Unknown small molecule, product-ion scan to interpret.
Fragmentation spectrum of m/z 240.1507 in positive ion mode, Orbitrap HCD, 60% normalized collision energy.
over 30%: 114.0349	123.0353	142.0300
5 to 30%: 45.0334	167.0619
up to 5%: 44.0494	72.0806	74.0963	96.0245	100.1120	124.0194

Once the [M+H]+ adduct is accounted for, M = 240.1507 - 1.0073 = 239.1434 Da.
Candidate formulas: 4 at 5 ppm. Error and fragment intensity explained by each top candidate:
C12H18FN3O +0.1 ppm, 81%
C14H22ClN -2.7 ppm, 13%
C9H19F2N3O2 -4.6 ppm, 13%
Under C12H18FN3O, m/z 123.0353 reads as C6H4FN2+; under C14H22ClN it has no valid formula.
Fragment-based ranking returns C12H18FN3O; error = +0.1 ppm, RDBE = 5.
The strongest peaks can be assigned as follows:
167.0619 C8H8FN2O+, loss of diethylamine (C4H11N)
123.0353 C6H4FN2+, loss of C6H15NO
100.1120 C6H14N+, loss of C6H5FN2O
74.0963 C4H12N+, loss of C8H7FN2O
72.0806 C4H10N+, loss of C8H9FN2O
44.0494 C2H6N+, loss of C10H13FN2O
Substructure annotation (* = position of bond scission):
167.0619 *CCNC(=O)c1ccc(F)cn1
100.1120 *CCN(CC)CC
74.0963 *N(CC)CC
72.0806 *N(CC)CC
The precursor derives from Melanin probe-1 (C12H18FN3O), SMILES c1cc(C(=O)NCCN(CC)CC)ncc1F.
